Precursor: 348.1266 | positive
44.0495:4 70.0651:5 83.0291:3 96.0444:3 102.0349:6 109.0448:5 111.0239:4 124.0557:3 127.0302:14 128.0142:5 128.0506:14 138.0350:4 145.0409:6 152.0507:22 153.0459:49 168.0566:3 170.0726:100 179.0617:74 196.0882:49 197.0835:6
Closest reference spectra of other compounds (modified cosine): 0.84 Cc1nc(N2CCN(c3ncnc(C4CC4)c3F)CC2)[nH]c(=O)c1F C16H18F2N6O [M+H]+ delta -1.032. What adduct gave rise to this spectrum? [M+H]+. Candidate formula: C16H15F2N5O2. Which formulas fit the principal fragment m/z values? 196.0882 C9H11FN3O+, 179.0617 C9H8FN2O+, 170.0726 C7H9FN3O+. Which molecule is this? 5-fluoro-2-[4-(6-fluoro-1,3-benzoxazol-2-yl)piperazin-1-yl]-6-methyl-3,4-dihydropyrimidin-4-one. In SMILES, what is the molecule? Cc1nc(N2CCN(c3nc4ccc(F)cc4o3)CC2)[nH]c(=O)c1F. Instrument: Orbitrap ID-X. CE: 60% (normalized).
